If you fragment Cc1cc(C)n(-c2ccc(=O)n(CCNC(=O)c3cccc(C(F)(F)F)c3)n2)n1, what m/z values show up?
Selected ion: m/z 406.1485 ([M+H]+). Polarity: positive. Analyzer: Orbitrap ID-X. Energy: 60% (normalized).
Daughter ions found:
97.0752:9 145.0252:6 149.0702:3 173.0203:100[C8H4F3O+] 191.0923:19[C9H11N4O+] 216.0629:50[C10H9F3NO+] 217.1082:20[C11H13N4O+]
